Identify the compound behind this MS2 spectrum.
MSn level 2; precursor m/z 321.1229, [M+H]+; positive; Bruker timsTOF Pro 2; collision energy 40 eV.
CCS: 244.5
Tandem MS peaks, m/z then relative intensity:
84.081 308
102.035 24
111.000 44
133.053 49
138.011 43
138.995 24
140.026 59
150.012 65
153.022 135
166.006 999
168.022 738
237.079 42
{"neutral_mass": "320.1152", "precursor_ion": "C14H18ClN6O+", "fragments": "168.022 C8H7ClNO+, 166.006 C8H5ClNO+, 153.022 C7H6ClN2+, 150.012 C8H5ClN+, 140.026 C7H7ClN+", "formula": "C14H17ClN6O", "rdbe": "9", "groups": "amide, aniline nitrogen, benzene ring, pyrrolidine, aryl chloride", "smiles": "Cn1nnnc1CNc1ccc(Cl)cc1C(=O)N1CCCC1"}
